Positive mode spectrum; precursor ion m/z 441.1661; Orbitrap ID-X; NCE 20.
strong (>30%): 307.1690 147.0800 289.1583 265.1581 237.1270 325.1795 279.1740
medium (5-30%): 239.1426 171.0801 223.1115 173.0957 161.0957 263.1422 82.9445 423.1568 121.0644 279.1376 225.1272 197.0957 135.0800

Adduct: [M+H]+
Formula: C21H29O8P
Smiles: CC12C=CC(=O)C=C1CCC1C2C(O)CC2(C)C1CCC2(O)C(=O)COP(=O)(O)O
Name: Prednisolone phosphate
